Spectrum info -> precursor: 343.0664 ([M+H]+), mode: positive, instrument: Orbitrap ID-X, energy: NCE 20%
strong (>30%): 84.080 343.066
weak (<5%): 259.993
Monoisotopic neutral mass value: 342.0593
Which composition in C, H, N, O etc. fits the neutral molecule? C14H19IN2
Anything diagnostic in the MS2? 84.080 = tetrahydropyridinium (piperidine type)
Count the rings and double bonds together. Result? 6
Best-matching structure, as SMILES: Ic1cccc2c1CCN(C1CCCNC1)C2
